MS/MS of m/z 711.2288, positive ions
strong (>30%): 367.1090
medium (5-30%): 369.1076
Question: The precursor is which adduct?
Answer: [2M+Na]+
Question: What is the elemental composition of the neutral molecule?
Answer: C18H20N2O3S
Question: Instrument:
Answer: Bruker timsTOF Pro 2
Question: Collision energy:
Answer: 20 eV
Question: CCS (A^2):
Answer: 256.6
